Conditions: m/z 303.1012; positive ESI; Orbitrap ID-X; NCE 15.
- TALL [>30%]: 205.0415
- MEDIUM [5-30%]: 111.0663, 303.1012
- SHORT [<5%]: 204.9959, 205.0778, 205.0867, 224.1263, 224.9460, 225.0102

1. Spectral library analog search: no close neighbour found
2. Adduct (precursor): [M+H]+
3. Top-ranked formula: C15H15ClN4O
4. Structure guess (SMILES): Cc1nc(NCc2ccc(-c3cccc(Cl)c3C)o2)n[nH]1
